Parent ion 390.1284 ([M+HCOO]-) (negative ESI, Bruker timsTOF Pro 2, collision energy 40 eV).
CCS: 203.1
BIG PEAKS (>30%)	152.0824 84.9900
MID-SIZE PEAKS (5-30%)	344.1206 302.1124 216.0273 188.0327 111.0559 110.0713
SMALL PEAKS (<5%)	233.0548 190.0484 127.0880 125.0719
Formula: C15H18F3N3O3
Smiles: C(=O)(NCc1cccc(OC(F)(F)F)c1)NC1CCN(C(C)=O)C1
